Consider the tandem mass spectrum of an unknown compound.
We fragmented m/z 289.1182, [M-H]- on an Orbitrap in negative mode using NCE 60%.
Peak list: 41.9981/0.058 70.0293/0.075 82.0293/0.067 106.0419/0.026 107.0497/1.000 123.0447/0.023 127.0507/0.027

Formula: C15H18N2O4
Smiles: Cc1ccc(OCCC(=O)NC2CCC(=O)NC2=O)cc1
